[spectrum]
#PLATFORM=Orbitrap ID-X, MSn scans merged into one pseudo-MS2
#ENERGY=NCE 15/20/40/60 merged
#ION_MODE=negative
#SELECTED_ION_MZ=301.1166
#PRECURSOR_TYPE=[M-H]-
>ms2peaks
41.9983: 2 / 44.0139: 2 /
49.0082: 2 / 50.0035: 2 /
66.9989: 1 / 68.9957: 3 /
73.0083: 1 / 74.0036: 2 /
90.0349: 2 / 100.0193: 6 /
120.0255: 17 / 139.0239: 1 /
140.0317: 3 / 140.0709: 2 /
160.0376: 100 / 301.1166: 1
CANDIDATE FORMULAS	C19H20ClF (+0.4 ppm), C14H17F3N2O2 (-1.1 ppm), C9H18ClF3N6 (+1.7 ppm), C16H21ClF2O (-3.4 ppm), C7H14F4N8O (+4.0 ppm); 21 CHNOPSFCl formulas within 5 ppm
FORMULA	C14H17F3N2O2
FRAGMENTS	160.0376 C7H5F3N-, 120.0255 C7H3FN-, 100.0193 C7H2N-
DIAGNOSTIC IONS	41.9983 = cyanate
SMILES	O=C(NCCC(O)C1CC1)Nc1cccc(C(F)(F)F)c1
